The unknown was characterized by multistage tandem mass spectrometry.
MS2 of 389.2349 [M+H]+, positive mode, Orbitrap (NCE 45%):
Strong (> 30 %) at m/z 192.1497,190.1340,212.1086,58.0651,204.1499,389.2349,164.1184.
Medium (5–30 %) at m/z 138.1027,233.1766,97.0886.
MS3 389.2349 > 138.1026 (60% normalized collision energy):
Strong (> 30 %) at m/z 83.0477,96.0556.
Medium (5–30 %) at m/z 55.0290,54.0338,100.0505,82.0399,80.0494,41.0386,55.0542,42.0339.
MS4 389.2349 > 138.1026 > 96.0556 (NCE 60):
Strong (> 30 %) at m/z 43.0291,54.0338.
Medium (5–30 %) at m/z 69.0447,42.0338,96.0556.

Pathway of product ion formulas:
C21H30FN4O2+ -(C14H18FNO2)-> C7H12N3+ -(C3H6)-> C4H6N3+
Question: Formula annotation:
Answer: C21H29FN4O2
Question: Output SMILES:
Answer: C1CCCCn2c1nnc2C1CCCN(CC(O)COc2ccccc2F)C1
